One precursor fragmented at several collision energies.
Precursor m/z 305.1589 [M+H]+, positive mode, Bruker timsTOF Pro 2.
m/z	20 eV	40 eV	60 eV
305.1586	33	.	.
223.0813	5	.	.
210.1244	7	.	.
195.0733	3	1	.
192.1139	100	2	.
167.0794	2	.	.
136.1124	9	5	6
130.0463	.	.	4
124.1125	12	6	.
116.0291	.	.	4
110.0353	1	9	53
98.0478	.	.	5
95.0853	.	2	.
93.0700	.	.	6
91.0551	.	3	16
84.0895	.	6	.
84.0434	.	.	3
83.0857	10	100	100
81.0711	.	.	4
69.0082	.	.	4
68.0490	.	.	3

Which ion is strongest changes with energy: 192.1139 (C10H14N3O+) at the low end, 83.0857 (C6H11+) at the high end.
Peak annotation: 192.1139 C10H14N3O+, 110.0353 C4H4N3O+, 83.0857 C6H11+. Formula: C13H19F3N4O. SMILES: Cc1c(C(=O)NC(C)C(F)(F)F)nnn1CC1CCCC1.
